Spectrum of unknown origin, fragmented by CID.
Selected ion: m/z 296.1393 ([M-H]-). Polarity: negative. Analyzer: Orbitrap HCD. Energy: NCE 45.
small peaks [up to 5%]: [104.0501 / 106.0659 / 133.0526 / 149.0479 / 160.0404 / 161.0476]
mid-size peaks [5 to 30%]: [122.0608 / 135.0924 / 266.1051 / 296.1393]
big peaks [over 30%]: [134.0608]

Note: [M-H]- assumed; M = 296.1393 + 1.0073 = 297.1466 Da.
Q: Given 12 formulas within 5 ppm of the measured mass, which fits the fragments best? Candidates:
C10H16FN9O +1.3 ppm, 84%
C17H19N3O2 -3.9 ppm, 99%
C8H21FN7O2P -4.2 ppm, 40%
The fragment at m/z 149.0479 argues against C10H16FN9O, since only C17H19N3O2 gives a fit, namely C8H7NO2-.
Note: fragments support C17H19N3O2 best. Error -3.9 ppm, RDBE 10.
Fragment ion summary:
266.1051 C16H14N2O2-, loss of CH4N
135.0924 C8H11N2-, loss of C9H7NO2
134.0608 C8H8NO-, loss of C9H10N2O
122.0608 C7H8NO-, loss of C10H10N2O
106.0659 C7H8N-, loss of C10H10N2O2
Fragment-to-structure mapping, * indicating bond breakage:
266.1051 *Cc1ccc(NC(=O)c2c[nH]c3c2C(=O)CCC3)cc1
135.0924 *Nc1ccc(CNC)cc1
134.0608 *c1c[nH]c2c1C(=O)CCC2
122.0608 *C(=O)Nc1ccc(*)cc1
Which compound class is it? Benzene and substituted derivatives / Anilides
Spectrum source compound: CNCc1ccc(NC(=O)c2c[nH]c3c2C(=O)CCC3)cc1, C17H19N3O2.
